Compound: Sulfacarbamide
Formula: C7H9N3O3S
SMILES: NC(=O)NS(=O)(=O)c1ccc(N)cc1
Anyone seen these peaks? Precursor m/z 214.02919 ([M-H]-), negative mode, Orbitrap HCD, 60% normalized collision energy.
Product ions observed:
{"peaks": {"61.97006": [0.41, "NOS-"], "63.96194": [0.21, "O2S-"], "77.96513": [0.16, "NO2S-"], "78.97282": [0.87, "HNO2S-"], "79.98062": [1.00, "H2NO2S-"], "171.02260": [0.26, "C6H7N2O2S-"]}}
